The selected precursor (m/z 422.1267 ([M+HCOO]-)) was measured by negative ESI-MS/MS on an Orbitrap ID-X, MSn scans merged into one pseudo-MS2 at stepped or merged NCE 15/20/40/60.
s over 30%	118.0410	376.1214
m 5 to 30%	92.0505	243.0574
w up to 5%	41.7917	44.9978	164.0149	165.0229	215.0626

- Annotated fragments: 376.1214 C20H15FN5O2-, 243.0574 C13H8FN2O2-, 215.0626 C12H8FN2O-, 118.0410 C6H4N3-
- Which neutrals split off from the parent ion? CH2O2 (formic acid from the adduct) to 376.1214
- What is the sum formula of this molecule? C20H16FN5O2
- What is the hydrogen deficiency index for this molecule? 15
- Inferred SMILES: O=C(Cn1nnc2ccccc21)NCc1ccc(Oc2cccnc2)c(F)c1
